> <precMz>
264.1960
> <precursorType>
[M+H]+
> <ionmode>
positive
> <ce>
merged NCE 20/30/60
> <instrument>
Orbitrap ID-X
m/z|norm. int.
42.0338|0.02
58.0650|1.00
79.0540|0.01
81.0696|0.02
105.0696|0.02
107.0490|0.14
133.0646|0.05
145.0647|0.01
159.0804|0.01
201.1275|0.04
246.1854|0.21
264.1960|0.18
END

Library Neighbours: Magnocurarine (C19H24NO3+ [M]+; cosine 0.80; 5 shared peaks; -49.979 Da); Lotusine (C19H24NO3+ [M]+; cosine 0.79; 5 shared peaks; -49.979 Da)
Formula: C16H25NO2
Name: Desvenlafaxine
Smiles: CN(C)CC(c1ccc(O)cc1)C1(O)CCCCC1
